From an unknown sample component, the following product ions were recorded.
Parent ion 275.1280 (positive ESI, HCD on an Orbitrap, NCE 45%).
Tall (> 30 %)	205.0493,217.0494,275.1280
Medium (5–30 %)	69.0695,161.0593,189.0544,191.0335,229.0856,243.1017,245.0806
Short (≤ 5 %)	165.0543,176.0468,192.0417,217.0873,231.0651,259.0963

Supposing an [M+H]+ ion, M works out to 275.1280 - 1.0073 = 274.1207 Da.
Considering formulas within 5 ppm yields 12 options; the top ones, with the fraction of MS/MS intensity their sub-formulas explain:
C8H20ClFN4O3 -0.3 ppm, 86%
C7H20FN4O4P +0.4 ppm, 97%
C16H18O4 +0.8 ppm, 99%
C14H20F2OS +1.6 ppm, 96%
Rather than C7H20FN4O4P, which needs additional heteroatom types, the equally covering C16H18O4 is selected (+0.8 ppm, RDBE 8).
Sub-formulas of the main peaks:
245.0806 C14H13O4+, loss of C2H6
217.0494 C12H9O4+, loss of C4H10
205.0493 C11H9O4+, loss of C5H10
191.0335 C10H7O4+, loss of C6H12
69.0695 C5H9+, loss of C11H10O4; prenyl cation
Substructure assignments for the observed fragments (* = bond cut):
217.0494 *Cc1c(OC)cc2oc(=O)ccc2c1OC
205.0493 *c1c(OC)cc2oc(=O)ccc2c1OC
69.0695 *CC=C(C)C
Family-level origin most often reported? Rutaceae
The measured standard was Toddaculin (C16H18O4), SMILES COc1cc2oc(=O)ccc2c(OC)c1CC=C(C)C.
